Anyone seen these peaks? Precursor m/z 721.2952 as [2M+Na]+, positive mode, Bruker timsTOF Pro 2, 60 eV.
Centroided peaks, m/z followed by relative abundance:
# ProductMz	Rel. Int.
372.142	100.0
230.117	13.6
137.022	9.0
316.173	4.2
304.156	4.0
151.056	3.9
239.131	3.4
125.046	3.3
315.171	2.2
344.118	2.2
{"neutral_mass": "349.1525", "precursor_ion": "C36H46N2NaO12+", "fragments": "372.142 C18H23NNaO6+, 230.117 C14H16NO2+, 137.022 C7H5O3+", "formula": "C18H23NO6", "rdbe": "8", "groups": "carboxylic acid; amide; benzene ring", "smiles": "CCCN(CC1COc2ccccc2O1)C(=O)C1CCC(C(=O)O)O1"}
